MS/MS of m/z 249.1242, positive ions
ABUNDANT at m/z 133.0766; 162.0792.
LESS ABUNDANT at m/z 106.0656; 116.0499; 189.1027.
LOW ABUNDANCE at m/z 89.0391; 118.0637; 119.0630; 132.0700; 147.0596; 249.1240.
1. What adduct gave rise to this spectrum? [M+H]+
2. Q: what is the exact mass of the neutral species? 248.1161
3. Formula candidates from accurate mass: C13H16N2O3 (+3.3 ppm), C12H21ClO3 (-4.0 ppm), C13H16F4 (-7.6 ppm); 10 CHNOPSFCl formulas within 10 ppm
4. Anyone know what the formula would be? C13H16N2O3
5. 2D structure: COC(=O)C(C)Nc1ccc2c(c1)CC(=O)N2C
6. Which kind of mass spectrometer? Bruker timsTOF Pro 2
7. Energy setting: stepped 20/40/60 eV
8. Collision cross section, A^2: 160.8
